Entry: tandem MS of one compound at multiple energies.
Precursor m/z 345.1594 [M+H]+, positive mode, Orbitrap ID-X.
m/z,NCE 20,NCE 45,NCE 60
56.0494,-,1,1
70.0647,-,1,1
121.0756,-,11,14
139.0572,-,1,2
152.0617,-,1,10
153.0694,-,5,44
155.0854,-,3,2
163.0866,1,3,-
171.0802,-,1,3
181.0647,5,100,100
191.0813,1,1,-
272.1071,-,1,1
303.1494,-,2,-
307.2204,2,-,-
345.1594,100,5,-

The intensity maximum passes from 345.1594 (C22H21N2O2+) at low energy to 181.0647 (C13H9O+) at high energy.
fragments	181.0647 C13H9O+; 153.0694 C12H9+; 121.0756 C7H9N2+
formula	C22H20N2O2
smiles	CC(=O)N(C)c1ccc(NC(=O)c2ccc(-c3ccccc3)cc2)cc1
